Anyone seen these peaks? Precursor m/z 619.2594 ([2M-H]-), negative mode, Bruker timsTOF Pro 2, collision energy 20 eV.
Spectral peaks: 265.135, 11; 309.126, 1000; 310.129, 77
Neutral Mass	310.1329
Precursor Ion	C30H37F2N4O8-
Formula	C15H19FN2O4
Rdbe	7
Groups	carboxylic acid, amide, benzene ring, aryl fluoride
Smiles	CC(C)CC(=O)Nc1ccc(C(=O)NC(C)C(=O)O)cc1F
